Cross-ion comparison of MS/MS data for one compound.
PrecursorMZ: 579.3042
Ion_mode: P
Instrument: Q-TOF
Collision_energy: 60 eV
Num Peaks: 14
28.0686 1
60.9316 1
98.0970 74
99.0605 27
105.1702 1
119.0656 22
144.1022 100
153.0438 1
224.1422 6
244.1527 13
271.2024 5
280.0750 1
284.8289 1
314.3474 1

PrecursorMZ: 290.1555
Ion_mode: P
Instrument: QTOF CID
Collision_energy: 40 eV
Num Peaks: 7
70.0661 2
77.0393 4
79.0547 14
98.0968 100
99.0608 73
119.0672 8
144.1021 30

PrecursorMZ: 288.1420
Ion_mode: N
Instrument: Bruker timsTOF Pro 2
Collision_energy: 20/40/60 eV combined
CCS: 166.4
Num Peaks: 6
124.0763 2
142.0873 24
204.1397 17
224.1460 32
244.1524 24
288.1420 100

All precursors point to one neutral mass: 289.1485 from 579.3042 as [2M+H]+, 289.1482 from 290.1555 as [M+H]+, 289.1493 from 288.1420 as [M-H]-.
{"formula": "C14H21F2NO3", "fragments": "from the [M-H]- precursor, 244.1524 C13H20F2NO-; 224.1460 C13H19FNO-; 204.1397 C13H18NO-; 142.0873 C7H12NO2-", "smiles": "CC1CCCN(C(=O)C2CCC(F)(F)CC2)C1C(=O)O"}
